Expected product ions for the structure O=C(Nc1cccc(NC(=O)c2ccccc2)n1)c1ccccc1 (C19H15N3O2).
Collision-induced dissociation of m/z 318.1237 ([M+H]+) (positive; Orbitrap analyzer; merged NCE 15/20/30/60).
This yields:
77.0387 2
95.0493 14
105.0337 100
300.1130 36
318.1232 89
